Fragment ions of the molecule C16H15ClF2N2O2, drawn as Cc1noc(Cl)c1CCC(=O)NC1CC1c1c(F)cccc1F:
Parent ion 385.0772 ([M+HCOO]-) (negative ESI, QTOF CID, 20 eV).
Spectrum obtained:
146.057=2
148.056=27
170.000=4
194.062=2
242.062=28
265.077=2
283.089=100
319.066=19
Ion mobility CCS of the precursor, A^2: 189.7
